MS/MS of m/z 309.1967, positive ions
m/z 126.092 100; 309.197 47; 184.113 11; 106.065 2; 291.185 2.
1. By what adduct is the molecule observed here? [M+H]+
2. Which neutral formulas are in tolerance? C20H24N2O (+1.8 ppm), C19H29ClO (-4.1 ppm), C17H28N2OS (-9.1 ppm); 17 CHNOPSFCl formulas within 10 ppm
3. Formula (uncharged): C20H24N2O
4. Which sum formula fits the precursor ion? C20H25N2O+
5. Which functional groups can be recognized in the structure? amide; secondary amine; benzene ring; pyrrolidine
6. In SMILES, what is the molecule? O=C(CCC1CCCN1)Nc1ccccc1Cc1ccccc1
7. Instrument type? Bruker timsTOF Pro 2
8. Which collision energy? 20 eV
9. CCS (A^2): 169.8
